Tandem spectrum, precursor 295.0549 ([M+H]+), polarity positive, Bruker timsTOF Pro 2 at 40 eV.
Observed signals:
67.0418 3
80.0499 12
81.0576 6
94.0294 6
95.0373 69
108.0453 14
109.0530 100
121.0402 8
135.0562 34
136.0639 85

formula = C13H11FN2O3S
smiles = c1(S(=O)(=O)N2CCOc3ncccc32)ccccc1F
name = 1-(2-fluorobenzenesulfonyl)-1H,2H,3H-pyrido[2,3-b][1,4]oxazine
